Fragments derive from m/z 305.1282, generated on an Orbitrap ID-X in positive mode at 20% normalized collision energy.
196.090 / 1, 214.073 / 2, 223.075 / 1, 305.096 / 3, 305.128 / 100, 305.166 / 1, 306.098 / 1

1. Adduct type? [M+H-H2O]+
2. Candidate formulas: C19H18N2O3 (-0.8 ppm), C13H23ClF4O2 (-2.4 ppm), C12H18N8OS (-2.9 ppm), C14H21F3N2OS (-3.7 ppm), C16H19FN2O4 (-4.3 ppm); 24 CHNOPSFCl formulas within 5 ppm
3. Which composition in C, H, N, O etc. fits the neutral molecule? C19H18N2O3
4. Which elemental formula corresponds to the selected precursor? C19H17N2O2+
5. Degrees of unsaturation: 12
6. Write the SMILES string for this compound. Cn1ccnc1CC(O)(c1ccccc1)c1ccc2c(c1)OCO2
